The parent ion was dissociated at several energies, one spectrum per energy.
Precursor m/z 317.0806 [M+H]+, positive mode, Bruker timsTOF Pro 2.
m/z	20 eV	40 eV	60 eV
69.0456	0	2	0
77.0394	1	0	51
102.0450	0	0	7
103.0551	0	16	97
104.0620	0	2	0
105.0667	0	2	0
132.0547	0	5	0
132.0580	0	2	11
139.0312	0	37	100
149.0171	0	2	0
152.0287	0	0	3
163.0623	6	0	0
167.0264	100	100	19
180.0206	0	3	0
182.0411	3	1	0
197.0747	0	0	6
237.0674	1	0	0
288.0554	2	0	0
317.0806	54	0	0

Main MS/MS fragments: 167.0264 C9H8ClO+, 103.0551 C8H7+, 77.0394 C6H5+. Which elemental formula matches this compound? C15H13ClN4O2. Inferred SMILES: Cc1noc2ncnc(NCc3cc(Cl)cc4c3OCC4)c12.
